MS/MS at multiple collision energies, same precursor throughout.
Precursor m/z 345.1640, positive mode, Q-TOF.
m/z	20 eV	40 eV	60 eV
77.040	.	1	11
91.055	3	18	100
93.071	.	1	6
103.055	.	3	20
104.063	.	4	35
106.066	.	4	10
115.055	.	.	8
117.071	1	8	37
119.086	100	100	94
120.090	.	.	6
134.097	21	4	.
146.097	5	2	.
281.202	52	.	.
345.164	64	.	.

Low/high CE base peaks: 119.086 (C9H11+) / 91.055 (C7H7+).
1. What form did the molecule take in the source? [M+H]+
2. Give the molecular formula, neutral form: C19H24N2O2S
3. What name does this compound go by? 1-(4-ethylphenyl)-N-{[1-(pyridin-2-yl)cyclobutyl]methyl}methanesulfonamide
4. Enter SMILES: CCc1ccc(CS(=O)(=O)NCC2(c3ccccn3)CCC2)cc1
